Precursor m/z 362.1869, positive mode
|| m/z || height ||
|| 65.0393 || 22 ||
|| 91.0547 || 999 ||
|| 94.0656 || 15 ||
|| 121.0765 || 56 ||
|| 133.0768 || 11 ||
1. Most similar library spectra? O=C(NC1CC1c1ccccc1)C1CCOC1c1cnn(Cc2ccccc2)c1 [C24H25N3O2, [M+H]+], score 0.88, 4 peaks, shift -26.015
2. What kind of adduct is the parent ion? [M+H]+
3. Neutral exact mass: 361.1790
4. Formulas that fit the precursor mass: C15H23N9S (-0.2 ppm), C22H23N3O2 (+1.7 ppm), C17H29FNO4P (-6.1 ppm), C13H26F3N3O5 (-7.8 ppm), C27H23N (-9.5 ppm); 58 CHNOPSFCl formulas within 10 ppm
5. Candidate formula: C22H23N3O2
6. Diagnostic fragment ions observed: 91.0547 = benzyl/tropylium
7. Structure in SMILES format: c12c(cnn1Cc1ccccc1)C(NC(=O)COc1ccccc1)CCC2
8. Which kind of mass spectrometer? Bruker timsTOF Pro 2
9. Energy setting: 60 eV
10. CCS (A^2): 189.9
